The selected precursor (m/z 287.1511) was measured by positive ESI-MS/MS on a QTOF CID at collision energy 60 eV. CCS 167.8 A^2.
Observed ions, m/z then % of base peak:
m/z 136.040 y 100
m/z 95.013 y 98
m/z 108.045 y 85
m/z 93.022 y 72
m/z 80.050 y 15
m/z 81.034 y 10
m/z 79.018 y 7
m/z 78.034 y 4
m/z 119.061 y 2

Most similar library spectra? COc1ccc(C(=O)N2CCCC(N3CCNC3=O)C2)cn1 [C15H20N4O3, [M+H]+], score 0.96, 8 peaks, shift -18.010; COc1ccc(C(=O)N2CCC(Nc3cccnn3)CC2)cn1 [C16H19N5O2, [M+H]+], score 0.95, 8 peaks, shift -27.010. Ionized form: [M+H]+. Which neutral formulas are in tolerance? C8H18N10S (+0.6 ppm), C13H23N2O3P (-2.8 ppm), C15H18N4O2 (+3.0 ppm), C10H18F4N4O (+7.5 ppm); 23 CHNOPSFCl formulas within 10 ppm. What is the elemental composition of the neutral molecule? C15H18N4O2. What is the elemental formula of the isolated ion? C15H19N4O2+. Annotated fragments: 136.040 C7H6NO2+, 108.045 C6H6NO+, 81.034 C5H5O+, 80.050 C5H6N+, 79.018 C5H3O+. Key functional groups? amide, methoxy, pyridine, piperidine, imidazole. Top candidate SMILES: O=C(c1ccc(OC)nc1)N1CCCC(c2ncc[nH]2)C1.
